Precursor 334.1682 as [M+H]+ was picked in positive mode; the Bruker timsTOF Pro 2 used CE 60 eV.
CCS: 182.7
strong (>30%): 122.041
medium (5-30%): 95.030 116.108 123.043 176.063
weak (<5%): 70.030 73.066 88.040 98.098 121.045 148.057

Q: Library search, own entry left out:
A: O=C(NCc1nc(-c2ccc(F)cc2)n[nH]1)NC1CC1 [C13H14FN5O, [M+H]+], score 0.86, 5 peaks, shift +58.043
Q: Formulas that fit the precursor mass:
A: C15H27NO5S (-0.2 ppm), C16H20FN5O2 (+2.5 ppm), C15H25ClFN3O2 (-3.0 ppm), C15H24FNO6 (+6.5 ppm), C11H18F3N9 (-8.4 ppm); 38 CHNOPSFCl formulas within 10 ppm
Q: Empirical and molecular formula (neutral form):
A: C16H20FN5O2
Q: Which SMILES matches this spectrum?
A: CC1(C)CN(C(=O)NCc2nc(-c3ccc(F)cc3)n[nH]2)CCO1
